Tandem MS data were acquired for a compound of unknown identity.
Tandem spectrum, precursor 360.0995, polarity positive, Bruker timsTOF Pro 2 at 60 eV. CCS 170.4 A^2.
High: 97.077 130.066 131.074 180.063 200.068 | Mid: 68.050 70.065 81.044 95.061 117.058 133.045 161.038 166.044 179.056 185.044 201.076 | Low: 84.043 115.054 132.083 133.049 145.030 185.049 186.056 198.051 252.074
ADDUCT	[M+H]+
FRAGMENTS	200.068 C10H9F3N+; 97.077 C5H9N2+; 95.061 C5H7N2+
FORMULA	C15H16F3N3O2S
SMILES	Cc1cnn(C)c1S(=O)(=O)N1CCCc2c1cccc2C(F)(F)F
